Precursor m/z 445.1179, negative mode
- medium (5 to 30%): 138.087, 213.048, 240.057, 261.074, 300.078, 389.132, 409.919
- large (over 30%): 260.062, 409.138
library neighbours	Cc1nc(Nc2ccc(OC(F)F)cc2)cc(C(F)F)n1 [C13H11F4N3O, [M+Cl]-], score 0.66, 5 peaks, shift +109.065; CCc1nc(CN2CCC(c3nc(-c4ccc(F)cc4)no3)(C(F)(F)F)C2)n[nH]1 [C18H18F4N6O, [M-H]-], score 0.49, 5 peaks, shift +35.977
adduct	[M+Cl]-
candidate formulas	C28H20F2O (+0.7 ppm), C15H27F4O6P (+0.9 ppm), C18H18F4N6O (+1.6 ppm), C10H22F4N8O3S (+3.2 ppm), C12H28FN2O10P (+4.7 ppm); 171 CHNOPSFCl formulas within 10 ppm
formula	C18H18F4N6O
groups	tertiary amine; benzene ring; pyrrolidine; trifluoromethyl; aryl fluoride
smiles	CCc1nc(CN2CCC(c3nc(-c4cccc(F)c4)no3)(C(F)(F)F)C2)n[nH]1
instrument	Bruker timsTOF Pro 2
collision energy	stepped 20/40/60 eV
ccs	193.5
